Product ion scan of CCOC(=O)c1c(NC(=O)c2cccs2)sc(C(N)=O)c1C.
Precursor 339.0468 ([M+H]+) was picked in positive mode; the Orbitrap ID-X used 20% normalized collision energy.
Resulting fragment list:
peakList <- data.frame(mz = c(110.990, 211.053, 212.037, 249.999, 275.978, 293.005, 296.041, 322.020, 339.046),
  intensity = c(100, 3, 19, 17, 6, 78, 9, 27, 51),
  ann = c("C5H3OS+", "C9H11N2O2S+", "C9H10NO3S+", "C11H8NO2S2+", "C12H6NO3S2+", "C12H9N2O3S2+", "C13H14NO3S2+", "C14H12NO4S2+", "C14H15N2O4S2+"))
